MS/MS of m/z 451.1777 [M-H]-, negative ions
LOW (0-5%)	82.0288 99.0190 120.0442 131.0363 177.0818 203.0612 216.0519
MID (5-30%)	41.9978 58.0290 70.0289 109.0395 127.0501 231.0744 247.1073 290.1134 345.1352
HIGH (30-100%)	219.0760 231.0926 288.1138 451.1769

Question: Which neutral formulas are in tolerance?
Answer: C14H23F3N10O4 (-1.3 ppm), C24H25FN4O4 (-2.2 ppm), C15H27F2N8O4P (-2.5 ppm), C18H32N2O9S (+4.7 ppm); 111 CHNOPSFCl formulas within 5 ppm
Question: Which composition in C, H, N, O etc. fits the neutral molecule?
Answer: C24H25FN4O4
Question: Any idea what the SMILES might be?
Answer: COc1ccccc1CN1C(=O)NC(CCC(=O)NCCc2c[nH]c3ccc(F)cc23)C1=O
Question: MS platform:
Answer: Orbitrap ID-X
Question: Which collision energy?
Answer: NCE 20/30/60 merged
